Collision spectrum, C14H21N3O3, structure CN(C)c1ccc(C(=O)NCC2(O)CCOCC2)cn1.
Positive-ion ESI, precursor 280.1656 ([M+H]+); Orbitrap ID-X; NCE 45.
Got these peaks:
#mass/charge, norm. int.
121.076, 2
122.084, 3
123.092, 8
135.055, 2
149.071, 100
151.087, 5
166.098, 2
176.082, 2
232.145, 23
234.124, 2
262.155, 7
280.166, 7
